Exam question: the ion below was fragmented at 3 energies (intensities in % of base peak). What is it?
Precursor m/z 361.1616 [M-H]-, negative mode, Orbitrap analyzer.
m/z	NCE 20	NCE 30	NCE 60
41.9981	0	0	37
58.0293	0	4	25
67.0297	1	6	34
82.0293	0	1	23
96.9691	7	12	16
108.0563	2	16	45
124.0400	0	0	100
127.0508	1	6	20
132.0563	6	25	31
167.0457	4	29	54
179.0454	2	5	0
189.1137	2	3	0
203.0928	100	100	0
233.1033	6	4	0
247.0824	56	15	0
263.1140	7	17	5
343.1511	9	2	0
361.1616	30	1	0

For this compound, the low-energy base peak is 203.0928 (C10H11N4O-) and the high-energy base peak is 124.0400 (C6H6NO2-).
Fragments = 263.1140 C12H15N4O3-, 247.0824 C11H11N4O3-, 203.0928 C10H11N4O-, 167.0457 C7H7N2O3-, 132.0563 C7H6N3-, 127.0508 C5H7N2O2-, 124.0400 C6H6NO2-, 108.0563 C5H6N3-
Formula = C16H22N6O4
Np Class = Amino acids and Peptides; Small peptides
Smiles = NC(=O)C1CCCN1C(=O)C(Cc1cnc[nH]1)NC(=O)C1CCC(=O)N1
Name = protirelin
Main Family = Hominidae
